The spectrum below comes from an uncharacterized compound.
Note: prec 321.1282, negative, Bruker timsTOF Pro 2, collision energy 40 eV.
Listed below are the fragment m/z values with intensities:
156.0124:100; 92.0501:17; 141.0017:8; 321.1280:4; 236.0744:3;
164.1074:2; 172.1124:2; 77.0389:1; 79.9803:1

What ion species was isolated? [M-H]-
Molecular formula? C16H22N2O3S
Output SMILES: C(=C)CNC(=O)C1(NS(=O)(=O)c2ccccc2)CCCCC1
Record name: 1-benzenesulfonamido-N-(prop-2-en-1-yl)cyclohexane-1-carboxamide
